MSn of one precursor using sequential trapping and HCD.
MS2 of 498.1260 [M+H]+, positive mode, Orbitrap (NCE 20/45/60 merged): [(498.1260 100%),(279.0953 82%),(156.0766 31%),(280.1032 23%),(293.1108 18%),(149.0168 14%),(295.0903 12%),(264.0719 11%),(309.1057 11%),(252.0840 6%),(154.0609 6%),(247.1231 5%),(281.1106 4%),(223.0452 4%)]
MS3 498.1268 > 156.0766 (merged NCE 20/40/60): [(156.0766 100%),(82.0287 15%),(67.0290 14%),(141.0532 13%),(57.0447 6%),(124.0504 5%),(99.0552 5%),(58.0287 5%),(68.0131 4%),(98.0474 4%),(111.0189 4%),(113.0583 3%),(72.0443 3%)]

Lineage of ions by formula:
C23H24N5O4S2+ -(C17H14N2O2S2)-> C6H10N3O2+
{"formula": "C23H23N5O4S2", "name": "N-(2,6-dimethoxypyrimidin-4-yl)-4-{[4-(4-ethylphenyl)-1,3-thiazol-2-yl]amino}benzenesulfonamide", "smiles": "CCc1ccc(-c2csc(Nc3ccc(S(=O)(=O)Nc4cc(OC)nc(OC)n4)cc3)n2)cc1"}
